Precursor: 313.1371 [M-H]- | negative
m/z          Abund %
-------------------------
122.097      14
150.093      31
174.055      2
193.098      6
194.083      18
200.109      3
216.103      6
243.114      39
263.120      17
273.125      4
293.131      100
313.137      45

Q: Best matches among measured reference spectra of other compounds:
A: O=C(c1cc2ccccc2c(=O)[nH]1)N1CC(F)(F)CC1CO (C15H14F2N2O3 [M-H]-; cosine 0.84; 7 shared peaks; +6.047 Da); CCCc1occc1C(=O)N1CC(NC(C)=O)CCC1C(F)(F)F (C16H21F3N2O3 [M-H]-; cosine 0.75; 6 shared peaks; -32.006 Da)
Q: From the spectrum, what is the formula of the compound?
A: C15H20F2N2O3
Q: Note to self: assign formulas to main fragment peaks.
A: 293.131 C15H18FN2O3-, 263.120 C14H16FN2O2-, 243.114 C14H15N2O2-
Q: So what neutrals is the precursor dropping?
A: FH (hydrogen fluoride) to 293.131
Q: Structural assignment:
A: CC(C)Cc1cc(C(=O)N2CC(F)(F)CC2CO)cc(O)n1
Q: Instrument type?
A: Bruker timsTOF Pro 2
Q: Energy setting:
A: 20/40/60 eV combined
Q: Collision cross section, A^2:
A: 177.1
